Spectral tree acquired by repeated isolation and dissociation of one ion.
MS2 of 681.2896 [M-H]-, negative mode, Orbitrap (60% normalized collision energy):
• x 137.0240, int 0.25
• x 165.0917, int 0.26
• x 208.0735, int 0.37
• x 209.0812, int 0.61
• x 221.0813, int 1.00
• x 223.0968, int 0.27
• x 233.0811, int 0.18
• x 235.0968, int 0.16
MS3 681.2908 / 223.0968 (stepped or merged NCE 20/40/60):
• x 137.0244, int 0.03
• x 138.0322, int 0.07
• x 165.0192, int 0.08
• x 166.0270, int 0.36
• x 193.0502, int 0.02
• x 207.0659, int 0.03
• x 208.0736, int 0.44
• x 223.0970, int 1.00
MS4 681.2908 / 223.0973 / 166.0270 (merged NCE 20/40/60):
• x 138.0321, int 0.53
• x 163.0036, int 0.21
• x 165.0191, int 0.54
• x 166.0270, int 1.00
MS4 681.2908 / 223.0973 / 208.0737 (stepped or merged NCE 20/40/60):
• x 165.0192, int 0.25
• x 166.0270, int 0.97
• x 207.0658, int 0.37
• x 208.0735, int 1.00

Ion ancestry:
C37H45O12-, minus C25H30O8 gives C12H15O4-, minus CH3 gives C11H12O4-
What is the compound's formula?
C37H46O12
Ontology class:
Linear diarylheptanoids
Proposed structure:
O=C(CCC)c1c(O)c(Cc2c(O)c(Cc3c(O)c(C)c(OC)c(C(=O)CCC)c3O)c(O)c(C(=O)C(C)CC)c2O)c(O)c(C)c1OC
Name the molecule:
Agrimol B
